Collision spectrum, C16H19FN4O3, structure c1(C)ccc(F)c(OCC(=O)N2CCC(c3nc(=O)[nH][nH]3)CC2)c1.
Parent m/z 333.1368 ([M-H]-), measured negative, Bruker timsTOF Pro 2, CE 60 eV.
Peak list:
mz,intensity,formula
77.040,5,C6H5-
93.049,2,
109.075,4,
109.078,4,
110.036,27,C4H4N3O-
124.058,7,C7H7FN-
125.040,100,C7H6FO-
151.080,5,C9H10FN-
165.078,91,C7H9N4O-
166.075,7,
167.093,54,C7H11N4O-
